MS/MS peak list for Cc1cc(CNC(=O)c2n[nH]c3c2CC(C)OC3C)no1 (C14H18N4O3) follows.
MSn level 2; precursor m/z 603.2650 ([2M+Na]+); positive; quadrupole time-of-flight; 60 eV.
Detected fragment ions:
179.081 113
179.084 31
205.100 36
313.128 999
